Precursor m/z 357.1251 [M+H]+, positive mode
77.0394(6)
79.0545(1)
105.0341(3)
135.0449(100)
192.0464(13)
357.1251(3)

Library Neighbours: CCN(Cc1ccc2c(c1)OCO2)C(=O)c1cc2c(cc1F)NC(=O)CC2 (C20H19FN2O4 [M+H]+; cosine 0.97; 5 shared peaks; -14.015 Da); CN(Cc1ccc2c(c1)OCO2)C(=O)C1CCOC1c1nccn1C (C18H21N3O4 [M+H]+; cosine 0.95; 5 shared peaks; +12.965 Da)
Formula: C19H17FN2O4
Fragments: 192.0464 C10H7FNO2+
Smiles: CN(Cc1ccc2c(c1)OCO2)C(=O)c1cc2c(cc1F)NC(=O)CC2
Instrument: Bruker timsTOF Pro 2
Collision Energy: stepped 20/40/60 eV
Ccs: 185.7
